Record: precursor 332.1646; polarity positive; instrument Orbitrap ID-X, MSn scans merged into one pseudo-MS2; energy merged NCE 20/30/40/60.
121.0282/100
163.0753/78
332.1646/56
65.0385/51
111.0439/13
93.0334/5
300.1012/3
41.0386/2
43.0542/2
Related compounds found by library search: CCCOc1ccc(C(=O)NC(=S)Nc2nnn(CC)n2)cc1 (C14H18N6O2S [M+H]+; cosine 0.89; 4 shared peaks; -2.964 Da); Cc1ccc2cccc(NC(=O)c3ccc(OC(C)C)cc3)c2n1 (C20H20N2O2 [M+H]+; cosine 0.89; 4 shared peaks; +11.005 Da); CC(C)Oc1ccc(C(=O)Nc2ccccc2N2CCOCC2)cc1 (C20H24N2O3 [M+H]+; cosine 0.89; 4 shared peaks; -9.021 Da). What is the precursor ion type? [M+H]+. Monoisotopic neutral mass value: 331.1572. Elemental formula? C22H21NO2. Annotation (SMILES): CCCOc1ccc(C(=O)Nc2ccc3c4c(cccc24)CC3)cc1.
